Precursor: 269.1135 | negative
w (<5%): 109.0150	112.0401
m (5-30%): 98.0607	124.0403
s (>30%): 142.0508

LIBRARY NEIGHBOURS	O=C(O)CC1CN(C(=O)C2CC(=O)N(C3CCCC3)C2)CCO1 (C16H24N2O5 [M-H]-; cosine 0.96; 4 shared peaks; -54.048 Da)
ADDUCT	[M-H]-
NEUTRAL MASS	270.1216
CANDIDATE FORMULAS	C12H18N2O5 (-2.9 ppm), C11H21F2O3P (+4.2 ppm), C12H24ClFOS (-4.7 ppm), C13H22N2S2 (-6.2 ppm), C8H14N8O3 (+7.0 ppm); 24 CHNOPSFCl formulas within 10 ppm
FORMULA	C12H18N2O5
PRECURSOR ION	C12H17N2O5-
SMILES	CN1CC(C(=O)N2CCOC(CC(=O)O)C2)CC1=O
INSTRUMENT	Bruker timsTOF Pro 2
COLLISION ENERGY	40 eV
CCS	184.9
